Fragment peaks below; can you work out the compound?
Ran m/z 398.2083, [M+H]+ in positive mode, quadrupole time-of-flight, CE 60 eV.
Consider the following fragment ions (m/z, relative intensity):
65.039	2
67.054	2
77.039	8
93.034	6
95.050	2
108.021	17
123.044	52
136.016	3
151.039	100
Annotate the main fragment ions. 151.039 C8H7O3+; 123.044 C7H7O2+; 93.034 C6H5O+; 77.039 C6H5+
Chemical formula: C22H27N3O4
Double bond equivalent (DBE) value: 11
Functional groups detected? amide; methoxy; benzene ring; pyridine; piperidine
Translate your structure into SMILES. O=C(c1ccc(OC(C)C)c(OC)c1)N1CCC(C(=O)Nc2ccccn2)CC1
Name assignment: 1-[3-methoxy-4-(propan-2-yloxy)benzoyl]-N-(pyridin-2-yl)piperidine-4-carboxamide
